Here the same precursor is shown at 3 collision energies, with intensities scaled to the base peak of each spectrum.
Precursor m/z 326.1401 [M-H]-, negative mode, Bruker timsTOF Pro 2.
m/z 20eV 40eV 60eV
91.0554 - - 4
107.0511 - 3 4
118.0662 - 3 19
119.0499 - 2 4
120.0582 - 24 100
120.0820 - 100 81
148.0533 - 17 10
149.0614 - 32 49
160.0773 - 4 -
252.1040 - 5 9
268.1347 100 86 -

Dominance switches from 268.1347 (C17H18NO2-) to 120.0582 (C8H8O-) across the collision energy range.
Q: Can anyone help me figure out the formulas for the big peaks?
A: 268.1347 C17H18NO2-; 149.0614 C9H9O2-; 148.0533 C9H8O2-; 120.0820 C8H10N-; 120.0582 C8H8O-; 118.0662 C8H8N-
Q: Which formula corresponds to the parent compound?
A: C19H21NO4
Q: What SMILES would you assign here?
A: Cc1ccc(N(C)C(=O)c2cc(C)c(OCC(=O)O)c(C)c2)cc1
